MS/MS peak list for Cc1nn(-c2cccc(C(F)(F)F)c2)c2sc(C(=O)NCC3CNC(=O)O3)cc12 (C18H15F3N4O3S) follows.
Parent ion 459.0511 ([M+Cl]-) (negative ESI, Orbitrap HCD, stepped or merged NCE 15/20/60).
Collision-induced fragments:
(41.998 24)
(84.009 26)
(141.031 36)
(281.036 27)
(423.075 100)
(459.051 15)
